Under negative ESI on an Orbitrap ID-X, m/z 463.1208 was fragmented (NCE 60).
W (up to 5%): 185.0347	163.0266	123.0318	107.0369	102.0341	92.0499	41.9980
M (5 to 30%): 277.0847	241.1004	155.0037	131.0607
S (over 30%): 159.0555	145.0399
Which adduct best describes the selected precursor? [M+Cl]-. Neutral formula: C21H24N4O4S. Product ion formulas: 92.0499 C6H6N-; 41.9980 CNO-. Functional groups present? amide, sulfonamide, benzene ring, pyrimidine. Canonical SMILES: CCCCN(C)S(=O)(=O)c1ccc(NC(=O)Cn2cnc3ccccc3c2=O)cc1. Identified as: N-{4-[butyl(methyl)sulfamoyl]phenyl}-2-(4-oxoquinazolin-3(4H)-yl)acetamide.
